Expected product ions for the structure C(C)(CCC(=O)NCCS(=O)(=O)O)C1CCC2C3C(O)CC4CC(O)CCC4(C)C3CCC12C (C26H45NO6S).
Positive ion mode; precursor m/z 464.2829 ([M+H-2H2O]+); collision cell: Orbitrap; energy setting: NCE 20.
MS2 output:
126.0213 86 C2H8NO3S+
161.1320 37 C12H17+
175.1475 37 C13H19+
189.1628 25 C14H21+
201.1630 47 C15H21+
208.0633 48 C7H14NO4S+
215.1787 58 C16H23+
292.2055 29
321.2565 24 C24H33+
339.2670 58 C24H35O+
464.2826 100 C26H42NO4S+
